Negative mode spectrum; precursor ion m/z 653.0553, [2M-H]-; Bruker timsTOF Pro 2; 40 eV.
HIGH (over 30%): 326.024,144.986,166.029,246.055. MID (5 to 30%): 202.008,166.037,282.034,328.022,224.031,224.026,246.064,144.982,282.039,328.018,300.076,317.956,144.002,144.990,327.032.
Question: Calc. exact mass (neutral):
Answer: 327.0310
Question: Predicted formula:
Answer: C14H11ClFNO5
Question: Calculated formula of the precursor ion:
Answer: C28H21Cl2F2N2O10-
Question: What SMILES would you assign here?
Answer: O=C(COc1ccc(F)cc1Cl)NCc1ccc(C(=O)O)o1
